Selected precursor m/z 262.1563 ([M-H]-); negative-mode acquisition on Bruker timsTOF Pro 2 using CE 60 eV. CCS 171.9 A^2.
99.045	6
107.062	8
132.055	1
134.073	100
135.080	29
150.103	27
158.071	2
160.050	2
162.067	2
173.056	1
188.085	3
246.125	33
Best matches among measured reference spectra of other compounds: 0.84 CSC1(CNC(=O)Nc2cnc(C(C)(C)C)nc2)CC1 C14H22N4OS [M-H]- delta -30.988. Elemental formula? C14H21N3O2. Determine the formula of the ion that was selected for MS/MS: C14H20N3O2-. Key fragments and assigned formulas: 246.125 C13H16N3O2-; 150.103 C8H12N3-; 134.073 C7H8N3-. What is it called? N-(2-tert-butylpyrimidin-5-yl)oxane-3-carboxamide. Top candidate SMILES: CC(C)(C)c1ncc(NC(=O)C2CCCOC2)cn1.
